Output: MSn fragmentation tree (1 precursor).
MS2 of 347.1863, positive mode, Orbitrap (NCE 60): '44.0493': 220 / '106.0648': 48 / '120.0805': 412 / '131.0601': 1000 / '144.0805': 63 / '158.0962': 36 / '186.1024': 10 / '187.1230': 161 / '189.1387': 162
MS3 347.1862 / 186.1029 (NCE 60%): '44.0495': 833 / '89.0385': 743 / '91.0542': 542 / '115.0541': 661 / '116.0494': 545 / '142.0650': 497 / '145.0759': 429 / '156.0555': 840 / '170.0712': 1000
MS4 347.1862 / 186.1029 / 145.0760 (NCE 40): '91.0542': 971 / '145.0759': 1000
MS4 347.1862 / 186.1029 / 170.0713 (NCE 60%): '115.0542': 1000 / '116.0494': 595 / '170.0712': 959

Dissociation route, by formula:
C21H23N4O+, minus C10H11NO gives C11H12N3+, minus C2H3N gives C9H9N2+
C21H23N4O+, minus C10H11NO gives C11H12N3+, minus CH4 gives C10H8N3+
Q: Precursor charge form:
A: [M+H]+
Q: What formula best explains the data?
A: C21H22N4O
Q: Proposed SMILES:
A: C1C2CN(C(=O)Cc3ccc4[nH]ncc4c3)CC2CN1c1ccccc1
